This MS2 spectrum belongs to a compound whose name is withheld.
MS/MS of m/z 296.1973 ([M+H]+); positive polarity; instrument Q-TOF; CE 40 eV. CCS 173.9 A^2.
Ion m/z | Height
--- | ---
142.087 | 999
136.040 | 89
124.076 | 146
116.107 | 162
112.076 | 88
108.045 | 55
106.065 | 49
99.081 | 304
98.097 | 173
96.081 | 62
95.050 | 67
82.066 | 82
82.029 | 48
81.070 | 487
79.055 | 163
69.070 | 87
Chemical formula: C15H25N3O3
Groups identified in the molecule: alcohol; tertiary amine; urea; piperidine; furan
Structure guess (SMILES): CN(C)C(CNC(=O)N1CCC(CO)CC1)c1ccco1
